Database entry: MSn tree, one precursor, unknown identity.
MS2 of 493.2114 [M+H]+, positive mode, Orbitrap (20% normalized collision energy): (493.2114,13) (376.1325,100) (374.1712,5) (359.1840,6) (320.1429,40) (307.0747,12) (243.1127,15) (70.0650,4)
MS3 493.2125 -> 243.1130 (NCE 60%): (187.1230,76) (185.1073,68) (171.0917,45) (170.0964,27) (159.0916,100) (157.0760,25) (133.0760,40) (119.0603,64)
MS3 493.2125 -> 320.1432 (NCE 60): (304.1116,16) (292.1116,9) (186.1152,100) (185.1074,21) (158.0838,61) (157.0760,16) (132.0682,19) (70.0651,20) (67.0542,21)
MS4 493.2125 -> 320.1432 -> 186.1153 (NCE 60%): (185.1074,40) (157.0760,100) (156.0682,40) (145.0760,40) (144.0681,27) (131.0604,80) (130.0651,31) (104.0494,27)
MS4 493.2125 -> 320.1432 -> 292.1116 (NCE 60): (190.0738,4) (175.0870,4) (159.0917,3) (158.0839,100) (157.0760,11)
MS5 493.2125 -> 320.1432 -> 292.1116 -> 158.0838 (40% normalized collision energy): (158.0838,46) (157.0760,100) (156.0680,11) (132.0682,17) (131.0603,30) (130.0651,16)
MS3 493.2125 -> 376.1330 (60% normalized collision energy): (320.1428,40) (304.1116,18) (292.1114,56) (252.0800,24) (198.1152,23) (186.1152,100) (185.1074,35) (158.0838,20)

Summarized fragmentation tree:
C23H33N4O6S+ -(C9H18N2O4S)-> C14H15N2O2+
C23H33N4O6S+ -(C7H11NO4)-> C16H22N3O2S+ -(C4H8NO2S)-> C12H14N2+
C23H33N4O6S+ -(C7H11NO4)-> C16H22N3O2S+ -(C2H4)-> C14H18N3O2S+
C23H33N4O6S+ -(C5H11NO2)-> C18H22N3O4S+
Molecular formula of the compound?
C23H32N4O6S
Proposed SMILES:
O=C(CN1C(=O)C2CCCCN2c2ccc(S(=O)(=O)N3CCCC3)cc21)NCC1COCCO1
